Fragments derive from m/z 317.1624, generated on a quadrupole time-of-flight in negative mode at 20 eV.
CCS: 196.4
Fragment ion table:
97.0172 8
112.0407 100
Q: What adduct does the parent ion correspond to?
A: [M-H]-
Q: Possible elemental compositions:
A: C9H22N10OS (-0.6 ppm), C16H22N4O3 (+1.5 ppm), C16H22F4N2 (-7.0 ppm); 24 CHNOPSFCl formulas within 10 ppm
Q: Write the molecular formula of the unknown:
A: C16H22N4O3
Q: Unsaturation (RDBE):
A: 8
Q: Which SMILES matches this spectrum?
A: C1CCCC(Cc2cc(NC(=O)c3cc(COC)on3)[nH]n2)C1
Q: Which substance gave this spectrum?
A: N-[3-(cyclohexylmethyl)-1H-pyrazol-5-yl]-5-(methoxymethyl)-1,2-oxazole-3-carboxamide
